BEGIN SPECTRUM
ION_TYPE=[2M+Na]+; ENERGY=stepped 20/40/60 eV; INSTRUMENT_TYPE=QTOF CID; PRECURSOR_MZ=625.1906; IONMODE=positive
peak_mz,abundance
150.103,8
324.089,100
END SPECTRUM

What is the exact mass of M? 301.0997. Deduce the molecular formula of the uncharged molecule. C14H15N5OS. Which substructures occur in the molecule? tertiary amine; thiophene; pyrazole. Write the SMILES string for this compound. CC(c1nnc(-c2cccs2)o1)N1CC(n2cccn2)C1.
